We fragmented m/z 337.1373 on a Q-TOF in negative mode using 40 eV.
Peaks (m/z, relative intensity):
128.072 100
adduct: [M-H]-
formula: C17H20F2N2O3
precursor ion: C17H19F2N2O3-
groups: carboxylic acid; urea; benzene ring; piperidine; aryl fluoride
smiles: O=C(O)C1CCN(C(=O)NCC2(c3ccc(F)cc3F)CC2)CC1
name: 1-({[1-(2,4-difluorophenyl)cyclopropyl]methyl}carbamoyl)piperidine-4-carboxylic acid
